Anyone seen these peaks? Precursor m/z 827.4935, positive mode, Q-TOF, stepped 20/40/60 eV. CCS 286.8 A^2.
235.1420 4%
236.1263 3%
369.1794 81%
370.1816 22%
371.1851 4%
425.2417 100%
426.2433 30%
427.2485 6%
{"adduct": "[2M+Na]+", "formula": "C23H34N2O4", "fragments": "425.2417 C23H34N2NaO4+; 369.1794 C19H26N2NaO4+; 235.1420 C11H20N2NaO2+", "rdbe": "8", "smiles": "CC(C)(C)OC(=O)C(NC(=O)C1CCN(C(=O)C(C)(C)C)CC1)c1ccccc1", "name": "tert-butyl (2S)-2-{[1-(2,2-dimethylpropanoyl)piperidin-4-yl]formamido}-2-phenylacetate"}
